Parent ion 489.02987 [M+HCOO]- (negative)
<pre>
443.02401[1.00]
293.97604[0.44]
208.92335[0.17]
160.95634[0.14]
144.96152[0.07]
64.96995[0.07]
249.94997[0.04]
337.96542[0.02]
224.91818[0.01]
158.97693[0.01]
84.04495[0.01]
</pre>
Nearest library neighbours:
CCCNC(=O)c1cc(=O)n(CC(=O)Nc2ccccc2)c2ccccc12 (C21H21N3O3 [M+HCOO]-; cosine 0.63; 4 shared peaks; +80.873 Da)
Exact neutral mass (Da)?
444.0313
Determine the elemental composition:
C18H18Cl2N2O5S
Annotated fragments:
443.02401 C18H17Cl2N2O5S-, 293.97604 C10H10Cl2NO3S-, 249.94997 C8H6Cl2NO2S-, 208.92335 C6H3Cl2O2S-, 144.96152 C6H3Cl2-, 64.96995 HO2S-
Proposed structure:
COc1ccc(NC(=O)c2cc(S(=O)(=O)N3CCOCC3)c(Cl)cc2Cl)cc1
Which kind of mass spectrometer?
Orbitrap ID-X, MSn scans merged into one pseudo-MS2
CE:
NCE 15/20/40/60 merged
